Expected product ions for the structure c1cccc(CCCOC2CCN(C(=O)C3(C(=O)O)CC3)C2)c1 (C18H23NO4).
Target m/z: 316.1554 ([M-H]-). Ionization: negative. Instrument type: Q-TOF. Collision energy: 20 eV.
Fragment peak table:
135.0813 100 C9H11O-
133.0658 64 C9H9O-
154.0872 34 C8H12NO2-
316.1555 21 C18H22NO4-
126.0557 11 C6H8NO2-
136.0761 9 C8H10NO-
98.0607 6 C5H8NO-
131.0487 3
Ion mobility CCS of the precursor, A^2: 256.8
